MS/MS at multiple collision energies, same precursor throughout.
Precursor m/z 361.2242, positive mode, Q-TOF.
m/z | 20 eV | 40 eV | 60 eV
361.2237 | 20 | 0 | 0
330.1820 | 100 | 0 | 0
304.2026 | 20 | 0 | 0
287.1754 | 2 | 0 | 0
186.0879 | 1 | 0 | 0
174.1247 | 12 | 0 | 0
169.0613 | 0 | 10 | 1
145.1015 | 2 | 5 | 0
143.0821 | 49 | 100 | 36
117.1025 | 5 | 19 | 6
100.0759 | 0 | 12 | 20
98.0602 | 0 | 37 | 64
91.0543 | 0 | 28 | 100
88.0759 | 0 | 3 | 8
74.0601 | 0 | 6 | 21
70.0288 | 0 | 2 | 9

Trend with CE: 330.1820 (C18H24N3O3+) dominant early, 91.0543 (C7H7+) dominant late.
Ion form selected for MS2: [M+H]+. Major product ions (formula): 330.1820 C18H24N3O3+, 304.2026 C17H26N3O2+, 174.1247 C7H16N3O2+, 143.0821 C6H11N2O2+, 117.1025 C5H13N2O+, 100.0759 C5H10NO+, 98.0602 C5H8NO+, 91.0543 C7H7+. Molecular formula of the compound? C19H28N4O3. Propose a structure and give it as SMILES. CNC(=O)NCC1CN(C(=O)NCC2(c3ccccc3)CCC2)CCO1.
